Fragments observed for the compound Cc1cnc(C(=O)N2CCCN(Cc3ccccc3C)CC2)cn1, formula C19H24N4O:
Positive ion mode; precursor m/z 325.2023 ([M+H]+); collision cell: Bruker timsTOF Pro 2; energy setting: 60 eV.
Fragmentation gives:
- Tall [over 30%]: 105.0702 [C8H9+]
- Medium [5 to 30%]: 77.0391 [C6H5+] / 103.0549 [C8H7+] / 79.0550 [C6H7+]
Ion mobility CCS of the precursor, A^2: 175.1
